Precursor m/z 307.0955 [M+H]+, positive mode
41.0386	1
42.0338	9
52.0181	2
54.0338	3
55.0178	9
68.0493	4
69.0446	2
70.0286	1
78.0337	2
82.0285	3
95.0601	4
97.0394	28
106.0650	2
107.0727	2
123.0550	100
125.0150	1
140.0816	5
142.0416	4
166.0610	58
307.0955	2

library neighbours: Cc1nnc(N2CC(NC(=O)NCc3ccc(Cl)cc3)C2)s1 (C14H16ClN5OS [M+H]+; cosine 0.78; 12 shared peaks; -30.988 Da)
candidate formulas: C14H15ClN4O2 (-0.4 ppm), C8H16F2N2O8 (+2.5 ppm), C10H16FN4O4P (-3.6 ppm), C9H15ClF4N4O (+3.8 ppm); 33 CHNOPSFCl formulas within 5 ppm
formula: C14H15ClN4O2
fragments: 166.0610 C7H8N3O2+; 123.0550 C6H7N2O+; 97.0394 C4H5N2O+
rdbe: 9
smiles: Cc1c(Cl)cccc1NC(=O)NCCn1ncccc1=O
instrument: Orbitrap ID-X, MSn scans merged into one pseudo-MS2
collision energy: NCE 15/20/40/60 merged
